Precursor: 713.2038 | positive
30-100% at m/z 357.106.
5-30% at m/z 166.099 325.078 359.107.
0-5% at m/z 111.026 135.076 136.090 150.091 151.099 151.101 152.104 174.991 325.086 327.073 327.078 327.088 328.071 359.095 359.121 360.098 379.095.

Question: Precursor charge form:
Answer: [2M+H]+
Question: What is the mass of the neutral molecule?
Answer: 356.0977
Question: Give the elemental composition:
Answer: C14H20N4O3S2
Question: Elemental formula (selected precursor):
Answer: C28H41N8O6S4+
Question: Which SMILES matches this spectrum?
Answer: O(C)Cc1nc2n(n1)CCCC2NS(=O)(=O)c1cc(C)sc1C
Question: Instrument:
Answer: Bruker timsTOF Pro 2
Question: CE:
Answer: 20/40/60 eV combined
Question: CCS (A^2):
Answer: 248.8
